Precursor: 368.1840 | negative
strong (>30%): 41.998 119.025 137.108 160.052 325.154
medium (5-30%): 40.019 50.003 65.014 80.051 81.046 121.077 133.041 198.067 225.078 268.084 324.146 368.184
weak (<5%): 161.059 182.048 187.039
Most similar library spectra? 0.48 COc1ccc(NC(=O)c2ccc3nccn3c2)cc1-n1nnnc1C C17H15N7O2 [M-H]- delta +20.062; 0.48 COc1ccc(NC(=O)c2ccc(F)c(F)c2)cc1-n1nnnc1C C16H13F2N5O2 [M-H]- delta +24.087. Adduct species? [M-H]-. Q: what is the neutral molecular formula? C18H23N7O2. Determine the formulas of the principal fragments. 160.052 C8H6N3O-, 137.108 C8H13N2-, 121.077 C7H9N2-, 81.046 C4H5N2-, 41.998 CNO-. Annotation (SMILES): c1(C(=O)Nc2ccc(OC)c(-n3nnnc3C)c2)cnn(C(C)(C)C)c1C. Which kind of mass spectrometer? Orbitrap ID-X, MSn scans merged into one pseudo-MS2. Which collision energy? merged NCE 20/30/40/60.
